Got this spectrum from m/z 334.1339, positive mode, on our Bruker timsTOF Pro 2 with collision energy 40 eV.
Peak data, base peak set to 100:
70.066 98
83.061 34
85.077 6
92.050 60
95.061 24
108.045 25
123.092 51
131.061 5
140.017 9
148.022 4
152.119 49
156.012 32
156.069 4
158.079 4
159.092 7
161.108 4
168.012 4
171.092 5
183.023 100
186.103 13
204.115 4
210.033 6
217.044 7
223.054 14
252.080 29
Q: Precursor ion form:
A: [M+H]+
Q: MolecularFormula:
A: C15H19N5O2S
Q: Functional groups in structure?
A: secondary amine, sulfonamide, benzene ring, pyrazole
Q: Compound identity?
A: 3-({[1-(4-methyl-1H-pyrazol-1-yl)propan-2-yl]amino}methyl)-2H-1lambda6,2,4-benzothiadiazine-1,1-dione
Q: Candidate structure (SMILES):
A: Cc1cnn(CC(C)NCC2=Nc3ccccc3S(=O)(=O)N2)c1
